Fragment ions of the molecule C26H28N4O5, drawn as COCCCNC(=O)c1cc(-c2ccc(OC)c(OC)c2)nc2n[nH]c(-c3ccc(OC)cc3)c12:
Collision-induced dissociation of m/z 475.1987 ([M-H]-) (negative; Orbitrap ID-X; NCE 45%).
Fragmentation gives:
{"peaks": [[402.1278, 14], [417.1538, 49], [430.1266, 22], [431.1708, 12], [444.1424, 15], [445.1501, 100], [459.1656, 22], [460.1733, 43]]}
